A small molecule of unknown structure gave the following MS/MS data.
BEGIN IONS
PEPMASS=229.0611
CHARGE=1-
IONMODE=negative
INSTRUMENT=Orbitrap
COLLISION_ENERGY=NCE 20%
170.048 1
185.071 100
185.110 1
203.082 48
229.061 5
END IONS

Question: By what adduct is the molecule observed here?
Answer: [M-H]-
Question: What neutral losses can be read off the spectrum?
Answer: CO2 (carbon dioxide) to 185.071
Question: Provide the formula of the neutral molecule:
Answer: C12H10N2O3
Question: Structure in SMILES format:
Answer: O(C)c1ccccc1-c1ncc(C(=O)O)cn1
